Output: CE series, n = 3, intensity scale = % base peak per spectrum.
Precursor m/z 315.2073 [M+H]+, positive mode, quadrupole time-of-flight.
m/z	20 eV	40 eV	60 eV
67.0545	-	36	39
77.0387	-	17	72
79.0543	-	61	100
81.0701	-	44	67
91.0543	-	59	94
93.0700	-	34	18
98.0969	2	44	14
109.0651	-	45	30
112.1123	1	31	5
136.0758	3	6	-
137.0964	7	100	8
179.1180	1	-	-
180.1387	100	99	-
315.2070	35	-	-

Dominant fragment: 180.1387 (C11H18NO+) at low energy, 79.0543 (C6H7+) at high energy.
Determine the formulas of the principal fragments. 180.1387 C11H18NO+, 137.0964 C9H13O+, 112.1123 C7H14N+, 109.0651 C7H9O+, 98.0969 C6H12N+, 93.0700 C7H9+, 91.0543 C7H7+, 81.0701 C6H9+. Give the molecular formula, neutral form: C19H26N2O2. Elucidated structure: CC(CC(=O)Nc1ccccc1)NC1C2CCOC2C12CCC2.
